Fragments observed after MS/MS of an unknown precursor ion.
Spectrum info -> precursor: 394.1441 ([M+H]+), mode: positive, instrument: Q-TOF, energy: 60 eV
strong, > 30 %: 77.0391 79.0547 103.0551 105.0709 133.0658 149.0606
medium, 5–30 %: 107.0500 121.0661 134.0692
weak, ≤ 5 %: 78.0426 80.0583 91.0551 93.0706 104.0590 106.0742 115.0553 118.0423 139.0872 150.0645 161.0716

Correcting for [M+H]+, the parent compound comes out at 394.1441 - 1.0073 = 393.1368 Da.
My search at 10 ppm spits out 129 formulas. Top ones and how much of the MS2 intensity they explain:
C18H21ClFN5O2 +0.1 ppm, 99%
C11H23N9O3S2 +0.8 ppm, 99%
C13H18F3N7O4 -1.1 ppm, 99%
C16H17F2N7O3 +1.9 ppm, 99%
C18H23N3O5S +2.5 ppm, 99%
C18H23N3O5S and C11H23N9O3S2 tie on the fragments. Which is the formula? C18H23N3O5S (+2.5 ppm, RDBE 9).
Fragment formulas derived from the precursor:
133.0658 C9H9O+, loss of C9H15N3O4S
121.0661 C8H9O+, loss of C10H15N3O4S
107.0500 C7H7O+, loss of C11H17N3O4S
105.0709 C8H9+, loss of C10H15N3O5S
103.0551 C8H7+, loss of C10H17N3O5S
79.0547 C6H7+, loss of C12H17N3O5S
77.0391 C6H5+, loss of C12H19N3O5S; phenyl
Bond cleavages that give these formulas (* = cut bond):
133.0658 *c1ccc2c(c1)CC(C)O2
121.0661 *c1ccc2c(c1)CC(*)O2
Structure: CC1Cc2cc(S(=O)(=O)N3CCOC(c4nnc(C(C)C)o4)C3)ccc2O1 (C18H23N3O5S).
